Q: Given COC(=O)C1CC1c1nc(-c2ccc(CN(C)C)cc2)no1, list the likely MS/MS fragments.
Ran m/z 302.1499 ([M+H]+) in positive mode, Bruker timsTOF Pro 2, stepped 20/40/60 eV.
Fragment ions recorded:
tall, > 30 %:
132.045 257.093 [C14H13N2O3+]
medium, 5–30 %:
77.040 [C6H5+] 302.151 [C16H20N3O3+]
short, ≤ 5 %:
78.035 102.047 [C8H6+] 131.061 [C8H7N2+]
